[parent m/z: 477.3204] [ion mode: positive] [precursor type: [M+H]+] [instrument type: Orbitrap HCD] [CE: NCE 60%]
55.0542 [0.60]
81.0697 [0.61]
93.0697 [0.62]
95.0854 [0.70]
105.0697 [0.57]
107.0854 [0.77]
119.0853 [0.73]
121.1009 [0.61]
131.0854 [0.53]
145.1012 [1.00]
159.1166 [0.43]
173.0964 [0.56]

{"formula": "C28H44O6", "smiles": "C=C(CC(O)C(C)(O)C1CCC2(O)C3=CC(=O)C4CC(O)C(O)CC4(C)C3CCC12C)C(C)C", "name": "Ergosta-7,24(28)-dien-6-one, 2,3,14,20,22-pentahydroxy-, (2beta,3beta,5beta,22R)-", "main_genus": "Polyporus"}
